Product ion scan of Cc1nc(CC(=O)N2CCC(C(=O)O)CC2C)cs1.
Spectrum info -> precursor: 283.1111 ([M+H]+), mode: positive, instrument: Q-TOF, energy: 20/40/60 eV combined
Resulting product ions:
minor (below 5%): [83.086 [C6H11+]	140.017 [C6H6NOS+]]
moderate (5-30%): [70.996	98.097 [C6H12N+]	126.092 [C7H12NO+]]
major (above 30% of base peak): [112.022 [C5H6NS+]	144.102 [C7H14NO2+]	283.112 [C13H19N2O3S+]]
Collision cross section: 166.5
